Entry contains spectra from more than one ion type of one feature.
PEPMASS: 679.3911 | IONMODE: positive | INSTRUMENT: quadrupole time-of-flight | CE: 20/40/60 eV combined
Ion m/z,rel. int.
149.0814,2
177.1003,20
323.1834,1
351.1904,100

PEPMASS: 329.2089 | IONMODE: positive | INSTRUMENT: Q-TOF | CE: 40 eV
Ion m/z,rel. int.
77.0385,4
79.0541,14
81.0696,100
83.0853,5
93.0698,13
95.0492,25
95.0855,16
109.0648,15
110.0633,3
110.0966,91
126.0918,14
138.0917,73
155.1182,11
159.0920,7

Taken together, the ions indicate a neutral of 328.2009 from 679.3911 as [2M+Na]+; 328.2016 from 329.2089 as [M+H]+.
Formula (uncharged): C17H24N6O. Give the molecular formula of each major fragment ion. from the [2M+Na]+ precursor, 351.1904 C17H24N6NaO+; 177.1003 C8H14N2NaO+. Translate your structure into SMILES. Cc1cccc(C)c1-n1nnnc1CNC1CCCCC1C(N)=O.
